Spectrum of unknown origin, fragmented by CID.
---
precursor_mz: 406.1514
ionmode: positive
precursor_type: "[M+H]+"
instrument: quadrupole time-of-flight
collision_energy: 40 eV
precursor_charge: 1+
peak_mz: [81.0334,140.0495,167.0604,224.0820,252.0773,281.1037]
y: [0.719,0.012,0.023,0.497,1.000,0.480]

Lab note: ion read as [M+H]+, so M = 406.1514 - 1.0073 = 405.1441 Da.
Taking C21H19N5O4 from the 134 candidates at 10 ppm (+1.0 ppm error, RDBE 15).
Given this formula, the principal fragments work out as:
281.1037 C15H13N4O2+, loss of C6H7NO2
252.0773 C14H10N3O2+, loss of C7H10N2O2
224.0820 C13H10N3O+, loss of C8H10N2O3
81.0334 C5H5O+, loss of C16H15N5O3
Bond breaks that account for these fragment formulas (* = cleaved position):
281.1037 *CNC(=O)c1cccc(-c2cnc3[nH]c(=O)n(C)c3c2)c1
252.0773 *C(=O)c1cccc(-c2cnc3[nH]c(=O)n(C)c3c2)c1
224.0820 *c1cccc(-c2cnc3[nH]c(=O)n(C)c3c2)c1
81.0334 *Cc1ccco1
Hence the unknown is Cn1c(=O)[nH]c2ncc(-c3cccc(C(=O)NCC(=O)NCc4ccco4)c3)cc21, corresponding to C21H19N5O4.
